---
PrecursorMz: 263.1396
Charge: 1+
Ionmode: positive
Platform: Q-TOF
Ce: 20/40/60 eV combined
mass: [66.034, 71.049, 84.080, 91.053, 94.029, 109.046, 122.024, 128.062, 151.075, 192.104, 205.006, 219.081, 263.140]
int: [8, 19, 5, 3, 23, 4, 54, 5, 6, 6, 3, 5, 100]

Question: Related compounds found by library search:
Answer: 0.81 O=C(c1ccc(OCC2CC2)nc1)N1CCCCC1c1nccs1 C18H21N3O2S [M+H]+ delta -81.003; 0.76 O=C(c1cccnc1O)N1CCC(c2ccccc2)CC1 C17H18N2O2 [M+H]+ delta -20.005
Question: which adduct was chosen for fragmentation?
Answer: [M+H-H2O]+
Question: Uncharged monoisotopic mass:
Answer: 280.1423
Question: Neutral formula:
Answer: C14H20N2O4
Question: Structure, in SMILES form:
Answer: c1nc(O)ccc1C(=O)N1CC(COC)OC(C)(C)C1
